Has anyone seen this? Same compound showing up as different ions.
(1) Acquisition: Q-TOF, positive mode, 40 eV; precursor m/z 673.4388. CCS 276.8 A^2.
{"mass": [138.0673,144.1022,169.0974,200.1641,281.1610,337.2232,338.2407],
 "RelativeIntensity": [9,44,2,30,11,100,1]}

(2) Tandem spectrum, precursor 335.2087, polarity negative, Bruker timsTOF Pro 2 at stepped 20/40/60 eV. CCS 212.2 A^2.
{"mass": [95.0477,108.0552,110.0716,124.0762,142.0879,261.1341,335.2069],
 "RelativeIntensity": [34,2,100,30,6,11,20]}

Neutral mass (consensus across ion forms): 336.2158 from 673.4388 as [2M+H]+; 336.2160 from 335.2087 as [M-H]-
Elemental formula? C17H28N4O3. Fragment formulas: from the [2M+H]+ precursor, 337.2232 C17H29N4O3+; 281.1610 C13H21N4O3+; 200.1641 C11H22NO2+; 144.1022 C7H14NO2+; 138.0673 C6H8N3O+. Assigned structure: Cc1cc(NC(=O)N2CC(C(=O)OC(C)(C)C)CCC2C)n(C)n1.
